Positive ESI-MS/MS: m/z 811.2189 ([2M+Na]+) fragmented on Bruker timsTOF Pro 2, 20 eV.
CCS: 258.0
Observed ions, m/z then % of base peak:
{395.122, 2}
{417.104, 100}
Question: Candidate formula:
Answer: C19H17F3N2O4
